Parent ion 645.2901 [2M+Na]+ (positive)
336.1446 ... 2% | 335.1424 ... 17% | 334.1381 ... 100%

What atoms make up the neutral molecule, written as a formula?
C15H17N7O
MS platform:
Bruker timsTOF Pro 2
Energy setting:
20 eV
Collision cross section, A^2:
256.6
